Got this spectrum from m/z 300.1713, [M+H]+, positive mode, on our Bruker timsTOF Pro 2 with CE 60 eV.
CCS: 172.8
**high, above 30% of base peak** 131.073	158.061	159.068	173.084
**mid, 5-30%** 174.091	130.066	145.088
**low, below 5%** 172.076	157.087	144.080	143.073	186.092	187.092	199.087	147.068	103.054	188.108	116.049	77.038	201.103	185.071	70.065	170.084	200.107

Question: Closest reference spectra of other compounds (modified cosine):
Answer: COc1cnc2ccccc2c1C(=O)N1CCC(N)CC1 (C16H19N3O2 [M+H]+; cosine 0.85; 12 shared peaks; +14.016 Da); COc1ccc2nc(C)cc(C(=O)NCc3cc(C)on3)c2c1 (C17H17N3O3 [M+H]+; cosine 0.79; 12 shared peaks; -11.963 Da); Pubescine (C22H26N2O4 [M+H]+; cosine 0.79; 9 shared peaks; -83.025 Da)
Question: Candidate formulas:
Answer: C11H27Cl2N5 (-1.1 ppm), C17H21N3O2 (+2.2 ppm), C12H22ClN7 (+5.0 ppm), C9H26ClN7S (-6.2 ppm), C12H19F2N7 (-9.9 ppm); 22 CHNOPSFCl formulas within 10 ppm
Question: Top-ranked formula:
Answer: C17H21N3O2
Question: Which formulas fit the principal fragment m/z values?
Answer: 174.091 C11H12NO+; 173.084 C11H11NO+; 172.076 C11H10NO+; 159.068 C10H9NO+; 158.061 C10H8NO+; 145.088 C10H11N+; 131.073 C9H9N+; 130.066 C9H8N+
Question: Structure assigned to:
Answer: 6-methoxy-2-methyl-4-(2-methylpiperazine-1-carbonyl)quinoline
Question: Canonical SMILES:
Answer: COc1ccc2nc(C)cc(C(=O)N3CCNCC3C)c2c1
